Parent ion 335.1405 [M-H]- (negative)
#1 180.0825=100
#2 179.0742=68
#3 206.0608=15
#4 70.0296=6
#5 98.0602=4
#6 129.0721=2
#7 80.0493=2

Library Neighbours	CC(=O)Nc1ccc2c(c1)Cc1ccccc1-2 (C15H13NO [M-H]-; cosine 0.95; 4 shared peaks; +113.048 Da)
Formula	C20H20N2O3
Smiles	c1cccc2c1Cc1cc(NC(=O)C(=O)N3CCCC3CO)ccc1-2
Instrument	Bruker timsTOF Pro 2
Collision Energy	60 eV
Ccs	189.4
